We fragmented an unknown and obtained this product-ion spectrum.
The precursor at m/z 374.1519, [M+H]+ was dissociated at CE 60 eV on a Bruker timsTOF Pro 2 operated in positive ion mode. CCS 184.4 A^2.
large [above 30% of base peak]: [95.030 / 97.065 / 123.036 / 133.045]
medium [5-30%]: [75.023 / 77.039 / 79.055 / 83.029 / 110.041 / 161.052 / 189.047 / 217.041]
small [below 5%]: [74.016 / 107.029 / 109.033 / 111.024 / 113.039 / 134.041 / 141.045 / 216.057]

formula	C19H20FN3O4
smiles	c1(-n2nc(C(=O)N3CCOC4(CCCOC4)C3)ccc2=O)ccccc1F
